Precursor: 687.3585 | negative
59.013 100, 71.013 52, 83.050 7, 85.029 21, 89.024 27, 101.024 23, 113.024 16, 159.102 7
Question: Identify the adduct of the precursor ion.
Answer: [M+HCOO]-
Question: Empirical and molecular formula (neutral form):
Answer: C33H54O12
Question: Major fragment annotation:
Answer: 159.102 C8H15O3-, 113.024 C5H5O3-, 101.024 C4H5O3-, 89.024 C3H5O3-, 85.029 C4H5O2-, 83.050 C5H7O-, 71.013 C3H3O2-, 59.013 C2H3O2-
Question: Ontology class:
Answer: Steroids and steroid derivatives / Bile acids, alcohols and derivatives
Question: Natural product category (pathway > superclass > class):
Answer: Terpenoids / Steroids / Ecdysteroids
Question: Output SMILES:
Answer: CC(C)(CCC(O)C(C)(O)C1CCC2(O)C3=CC(=O)C4CC(O)C(O)CC4(C)C3CCC12C)OC1OC(CO)C(O)C(O)C1O
Question: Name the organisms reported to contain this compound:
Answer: Rhaponticum carthamoides, Pfaffia iresinoides
Question: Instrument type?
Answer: Orbitrap ID-X
Question: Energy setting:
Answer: NCE 60
